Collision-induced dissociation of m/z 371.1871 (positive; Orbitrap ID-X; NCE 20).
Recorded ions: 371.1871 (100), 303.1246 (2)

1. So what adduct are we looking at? [M+H]+
2. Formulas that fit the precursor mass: C23H22N4O (+1.2 ppm), C13H31N4O4PS (-1.5 ppm), C15H26N6O3S (+3.0 ppm), C19H30O5S (-4.2 ppm); 35 CHNOPSFCl formulas within 5 ppm
3. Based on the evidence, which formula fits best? C23H22N4O
4. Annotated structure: Nc1ncnc2c1c(-c1ccc(Oc3ccccc3)cc1)cn2C1CCCC1
